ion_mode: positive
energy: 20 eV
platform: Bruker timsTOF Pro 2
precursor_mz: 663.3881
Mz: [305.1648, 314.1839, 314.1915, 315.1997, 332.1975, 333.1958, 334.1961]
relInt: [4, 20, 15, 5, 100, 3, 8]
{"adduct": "[2M+H]+", "formula": "C18H25N3O3"}
